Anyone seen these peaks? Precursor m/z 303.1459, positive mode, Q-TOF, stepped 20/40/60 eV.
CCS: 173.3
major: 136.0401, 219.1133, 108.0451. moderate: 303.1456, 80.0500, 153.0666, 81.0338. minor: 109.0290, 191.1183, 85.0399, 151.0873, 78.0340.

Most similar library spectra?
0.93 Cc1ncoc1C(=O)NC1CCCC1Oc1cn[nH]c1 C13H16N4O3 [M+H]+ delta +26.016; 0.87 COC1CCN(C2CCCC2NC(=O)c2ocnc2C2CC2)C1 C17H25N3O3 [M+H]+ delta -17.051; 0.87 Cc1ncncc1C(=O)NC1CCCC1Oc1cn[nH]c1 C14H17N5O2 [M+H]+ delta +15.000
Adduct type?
[M+H]+
Neutral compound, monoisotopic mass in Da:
302.1379
Give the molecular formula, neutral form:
C15H18N4O3
What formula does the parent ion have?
C15H19N4O3+
Double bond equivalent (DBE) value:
9
Best-matching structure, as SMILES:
c1[nH]ncc1OC1CCCC1NC(=O)c1ocnc1C1CC1
